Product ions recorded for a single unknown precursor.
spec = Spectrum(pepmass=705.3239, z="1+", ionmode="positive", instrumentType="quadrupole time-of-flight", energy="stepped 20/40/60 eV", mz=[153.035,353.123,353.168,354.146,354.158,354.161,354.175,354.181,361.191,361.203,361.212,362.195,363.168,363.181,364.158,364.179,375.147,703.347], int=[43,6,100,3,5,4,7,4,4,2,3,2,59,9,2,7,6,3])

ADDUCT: [2M+H]+
FORMULA: C21H21FN2O2
SMILES: COc1ccc(F)cc1C(=O)N1CCC(c2c[nH]c3ccccc23)CC1
